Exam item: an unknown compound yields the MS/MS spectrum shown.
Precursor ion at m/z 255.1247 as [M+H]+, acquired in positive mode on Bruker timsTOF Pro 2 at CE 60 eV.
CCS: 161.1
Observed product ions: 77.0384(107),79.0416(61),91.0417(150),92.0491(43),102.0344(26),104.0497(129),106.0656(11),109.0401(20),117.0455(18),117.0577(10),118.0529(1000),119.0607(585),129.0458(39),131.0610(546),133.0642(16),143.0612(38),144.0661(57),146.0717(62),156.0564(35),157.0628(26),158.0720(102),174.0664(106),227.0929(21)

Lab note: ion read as [M+H]+, so M = 255.1247 - 1.0073 = 254.1174 Da.
Taking C14H14N4O from the 16 candidates at 10 ppm (+2.6 ppm error, RDBE 10).
Annotated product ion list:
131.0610 C8H7N2+, loss of C6H8N2O
129.0458 C8H5N2+, loss of C6H10N2O
119.0607 C7H7N2+, loss of C7H8N2O
118.0529 C7H6N2+, loss of C7H9N2O
77.0384 C6H5+, loss of C8H10N4O; phenyl
Which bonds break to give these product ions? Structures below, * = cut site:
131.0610 *Cn1cnc2ccccc21
129.0458 *Cn1cnc2ccccc21
119.0607 *n1cnc2ccccc21
118.0529 *n1cnc2ccccc21
The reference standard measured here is 1-[(5-cyclobutyl-1,2,4-oxadiazol-3-yl)methyl]-1H-1,3-benzodiazole, C14H14N4O, c1ccc2c(c1)ncn2Cc1noc(C2CCC2)n1.
